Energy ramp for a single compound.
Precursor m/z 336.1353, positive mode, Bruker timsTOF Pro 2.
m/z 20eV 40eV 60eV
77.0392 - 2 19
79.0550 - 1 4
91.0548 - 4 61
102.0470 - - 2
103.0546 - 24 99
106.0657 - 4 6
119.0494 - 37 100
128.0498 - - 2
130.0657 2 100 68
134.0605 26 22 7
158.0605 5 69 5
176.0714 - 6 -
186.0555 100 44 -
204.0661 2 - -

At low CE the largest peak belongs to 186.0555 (C11H8NO2+); by high CE, 119.0494 (C8H7O+) is largest.
Adduct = [M+H]+
Fragments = 186.0555 C11H8NO2+; 158.0605 C10H8NO+; 134.0605 C8H8NO+; 130.0657 C9H8N+; 119.0494 C8H7O+; 91.0548 C7H7+; 77.0392 C6H5+
Formula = C19H17N3O3
Name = N-(4-carbamoylphenyl)-N-methyl-5-(4-methylphenyl)-1,3-oxazole-4-carboxamide
Smiles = Cc1ccc(-c2ocnc2C(=O)N(C)c2ccc(C(N)=O)cc2)cc1
